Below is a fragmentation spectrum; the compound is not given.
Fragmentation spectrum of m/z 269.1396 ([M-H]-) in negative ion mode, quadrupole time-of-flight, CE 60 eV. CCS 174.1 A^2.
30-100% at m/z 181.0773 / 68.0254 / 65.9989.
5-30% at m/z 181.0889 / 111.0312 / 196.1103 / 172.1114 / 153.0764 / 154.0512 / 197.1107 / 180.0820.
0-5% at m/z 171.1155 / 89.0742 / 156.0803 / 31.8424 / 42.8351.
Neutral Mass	270.1481
Precursor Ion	C15H17N4O-
Formula	C15H18N4O
Groups	amide, benzene ring
Smiles	C1CC(NC(=O)c2c[nH]nn2)c2ccccc2C1(C)C
